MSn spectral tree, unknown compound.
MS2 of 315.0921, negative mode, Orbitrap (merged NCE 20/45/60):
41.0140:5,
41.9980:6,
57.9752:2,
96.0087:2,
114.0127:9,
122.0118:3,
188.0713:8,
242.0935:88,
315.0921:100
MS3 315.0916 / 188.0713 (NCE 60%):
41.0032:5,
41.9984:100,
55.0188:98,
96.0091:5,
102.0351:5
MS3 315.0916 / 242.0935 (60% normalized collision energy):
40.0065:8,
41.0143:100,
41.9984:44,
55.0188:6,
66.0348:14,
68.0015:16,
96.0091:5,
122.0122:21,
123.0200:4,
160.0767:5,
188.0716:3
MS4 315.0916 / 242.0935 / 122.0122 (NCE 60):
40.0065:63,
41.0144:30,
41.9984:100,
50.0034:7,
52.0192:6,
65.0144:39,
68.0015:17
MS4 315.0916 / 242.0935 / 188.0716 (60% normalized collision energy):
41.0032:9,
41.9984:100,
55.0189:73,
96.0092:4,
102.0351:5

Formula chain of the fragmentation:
C15H15N4O2S-, minus C4H5N3S gives C11H10NO2-
{"adduct": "[M-H]-", "formula": "C15H16N4O2S", "smiles": "C1C(C(=O)Nc2nnc(C)s2)CC(=O)N1Cc1ccccc1"}
